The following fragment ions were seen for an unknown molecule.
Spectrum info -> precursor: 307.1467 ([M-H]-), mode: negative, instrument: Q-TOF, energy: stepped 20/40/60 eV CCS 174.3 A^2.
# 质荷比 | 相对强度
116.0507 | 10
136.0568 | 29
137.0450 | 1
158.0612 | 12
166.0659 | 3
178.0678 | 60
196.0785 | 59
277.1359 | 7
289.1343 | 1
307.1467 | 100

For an [M-H]- ion, the uncharged species has mass 307.1467 + 1.0073 = 308.1540 Da.
Elemental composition C16H21FN2O3 (+1.2 ppm, RDBE 7), picked from 27 formulas within 10 ppm.
Annotated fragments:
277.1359 C15H18FN2O2-, loss of formaldehyde (CH2O)
196.0785 C10H11FNO2-, loss of C6H9NO
178.0678 C10H9FNO-, loss of C6H11NO2
158.0612 C10H8NO-, loss of C6H12FNO2
136.0568 C8H7FN-, loss of C8H13NO3
116.0507 C8H6N-, loss of C8H14FNO3
Possible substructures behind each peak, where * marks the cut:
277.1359 *c1ccc(CNC(=O)CC2CCCCC(=O)N2)cc1F
196.0785 *CC(=O)NCc1ccc(CO)c(F)c1
178.0678 *CC(=O)NCc1ccc(C*)c(F)c1
136.0568 *Cc1ccc(CN*)cc1F
So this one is N-{[3-fluoro-4-(hydroxymethyl)phenyl]methyl}-2-(7-oxoazepan-2-yl)acetamide, C16H21FN2O3, with SMILES O=C(CC1CCCCC(=O)N1)NCc1ccc(CO)c(F)c1.
